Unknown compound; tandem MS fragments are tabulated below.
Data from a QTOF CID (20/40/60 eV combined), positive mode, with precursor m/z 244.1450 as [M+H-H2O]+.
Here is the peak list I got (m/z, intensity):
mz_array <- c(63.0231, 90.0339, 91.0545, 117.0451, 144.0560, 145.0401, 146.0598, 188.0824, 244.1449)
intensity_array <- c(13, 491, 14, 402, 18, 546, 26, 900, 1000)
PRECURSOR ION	C14H18N3O+
FRAGMENTS	188.0824 C10H10N3O+; 145.0401 C8H5N2O+; 117.0451 C7H5N2+; 90.0339 C6H4N+
FORMULA	C14H19N3O2
RDBE	7
NAME	{[4-(1,3-benzoxazol-2-yl)morpholin-2-yl]methyl}dimethylamine
SMILES	CN(C)CC1CN(c2nc3ccccc3o2)CCO1
